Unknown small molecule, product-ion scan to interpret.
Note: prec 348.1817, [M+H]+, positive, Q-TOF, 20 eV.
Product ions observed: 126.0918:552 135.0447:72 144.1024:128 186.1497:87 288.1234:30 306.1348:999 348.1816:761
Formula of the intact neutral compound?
C19H25NO5
Write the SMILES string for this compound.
CC(C)OC(=O)CC1CCCN(C(=O)Cc2ccc3c(c2)OCO3)C1
